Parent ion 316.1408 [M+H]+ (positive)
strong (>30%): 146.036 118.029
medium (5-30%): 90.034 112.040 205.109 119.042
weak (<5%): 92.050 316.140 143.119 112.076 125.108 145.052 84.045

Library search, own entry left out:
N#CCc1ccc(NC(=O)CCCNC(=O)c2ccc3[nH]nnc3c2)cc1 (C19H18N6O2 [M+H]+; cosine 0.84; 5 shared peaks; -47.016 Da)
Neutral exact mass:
315.1331
Which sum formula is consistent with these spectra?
C15H17N5O3
Identify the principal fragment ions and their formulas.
205.109 C10H13N4O+, 146.036 C7H4N3O+, 112.040 C5H6NO2+
Molecular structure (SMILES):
O=C1C(N(CCC)C(=O)c2ccc3[nH]nnc3c2)CC(=O)N1C
MS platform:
Bruker timsTOF Pro 2
CE:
20/40/60 eV combined
Collision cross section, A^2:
181.9
